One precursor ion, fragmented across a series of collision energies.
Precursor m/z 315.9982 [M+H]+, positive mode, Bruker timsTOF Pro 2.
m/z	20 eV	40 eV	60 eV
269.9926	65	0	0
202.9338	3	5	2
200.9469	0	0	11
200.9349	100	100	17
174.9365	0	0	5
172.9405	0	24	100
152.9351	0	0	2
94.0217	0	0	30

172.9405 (C6H3BrF+) becomes the base peak at high energy, while 200.9349 (C7H3BrFO+) holds that role at low energy.
Fragments	269.9926 C11H10BrFNO+, 200.9349 C7H3BrFO+, 172.9405 C6H3BrF+, 94.0217 C6H3F+
Formula	C12H11BrFNO3
Smiles	c1(F)ccc(Br)c(C(=O)NC2(C(=O)O)CCC2)c1
